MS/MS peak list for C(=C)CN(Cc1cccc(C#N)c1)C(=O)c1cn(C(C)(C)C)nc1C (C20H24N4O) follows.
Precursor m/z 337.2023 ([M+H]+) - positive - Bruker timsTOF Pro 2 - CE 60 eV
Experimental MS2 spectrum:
above 30% of base peak:
116.050 [C8H6N+], 109.040 [C5H5N2O+], 89.039 [C7H5+]
below 5%:
82.030 [C4H4NO+], 95.061
CCS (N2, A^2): 187.5
